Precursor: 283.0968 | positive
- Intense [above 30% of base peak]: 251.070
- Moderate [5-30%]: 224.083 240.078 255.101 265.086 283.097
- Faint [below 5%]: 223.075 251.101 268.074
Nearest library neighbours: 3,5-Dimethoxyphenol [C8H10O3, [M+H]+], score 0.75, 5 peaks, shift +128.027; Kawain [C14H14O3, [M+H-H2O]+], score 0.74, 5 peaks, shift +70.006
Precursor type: [M+H-H2O]+
Theoretical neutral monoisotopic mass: 300.0998
Possible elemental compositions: C13H12F4N4 (+0.9 ppm), C17H16O5 (+1.0 ppm), C10H16N6O3S (-1.2 ppm), C11H22Cl2N2O3 (-2.2 ppm), C10H14ClFN8 (-4.4 ppm); 21 CHNOPSFCl formulas within 5 ppm
Proposed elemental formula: C17H16O5
Note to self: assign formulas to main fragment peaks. 268.074 C16H12O4+, 265.086 C17H13O3+, 255.101 C16H15O3+, 251.070 C16H11O3+, 240.078 C15H12O3+, 224.083 C15H12O2+, 223.075 C15H11O2+
Proposed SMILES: COc1cccc(C(O)C2OC(=O)c3ccccc32)c1OC
Instrument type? Orbitrap ID-X
Which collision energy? 20% (normalized)
